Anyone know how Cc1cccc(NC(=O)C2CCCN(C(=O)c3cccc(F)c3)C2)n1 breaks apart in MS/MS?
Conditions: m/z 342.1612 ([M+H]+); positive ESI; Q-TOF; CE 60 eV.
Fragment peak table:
> <123.0246, 100> "C7H4FO+"
> <95.0293, 100> "C6H4F+"
> <109.0765, 9> "C6H9N2+"
> <75.0230, 9> "C6H3+"
> <92.0497, 9> "C6H6N+"
> <74.0152, 5>
CCS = 179.7
